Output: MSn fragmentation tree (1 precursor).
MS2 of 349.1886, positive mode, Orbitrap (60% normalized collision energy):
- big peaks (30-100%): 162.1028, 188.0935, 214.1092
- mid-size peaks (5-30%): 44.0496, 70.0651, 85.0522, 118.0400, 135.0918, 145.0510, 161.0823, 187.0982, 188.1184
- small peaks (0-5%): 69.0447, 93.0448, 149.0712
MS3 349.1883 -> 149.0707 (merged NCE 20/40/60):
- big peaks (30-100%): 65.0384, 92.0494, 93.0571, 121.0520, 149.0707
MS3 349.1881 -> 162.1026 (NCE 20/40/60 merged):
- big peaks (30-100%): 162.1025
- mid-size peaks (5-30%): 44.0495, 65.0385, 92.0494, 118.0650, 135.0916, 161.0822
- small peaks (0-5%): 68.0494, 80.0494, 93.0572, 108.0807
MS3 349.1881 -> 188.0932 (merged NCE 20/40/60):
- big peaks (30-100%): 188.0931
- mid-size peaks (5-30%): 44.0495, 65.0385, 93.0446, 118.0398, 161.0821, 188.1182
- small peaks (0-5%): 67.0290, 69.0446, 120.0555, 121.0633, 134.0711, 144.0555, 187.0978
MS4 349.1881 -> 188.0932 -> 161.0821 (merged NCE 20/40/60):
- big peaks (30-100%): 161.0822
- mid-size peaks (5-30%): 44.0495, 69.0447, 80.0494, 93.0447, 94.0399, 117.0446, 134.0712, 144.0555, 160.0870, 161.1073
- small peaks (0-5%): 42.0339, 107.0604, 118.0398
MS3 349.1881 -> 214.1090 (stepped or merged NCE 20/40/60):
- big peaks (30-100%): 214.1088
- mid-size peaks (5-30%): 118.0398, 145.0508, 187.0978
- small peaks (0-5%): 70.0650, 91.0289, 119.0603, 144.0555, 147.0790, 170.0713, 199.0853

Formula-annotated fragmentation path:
C18H21N8+ -(C9H9N5)-> C9H12N3+
C18H21N8+ -(C9H11N3)-> C9H10N5+ -(CHN)-> C8H9N4+
C18H21N8+ -(C7H9N3)-> C11H12N5+
Which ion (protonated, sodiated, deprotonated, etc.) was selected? [M+H]+. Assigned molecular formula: C18H20N8. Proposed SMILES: c1cn(-c2cc(N3CCN(c4cc(C5CC5)ncn4)CC3)ncn2)cn1.
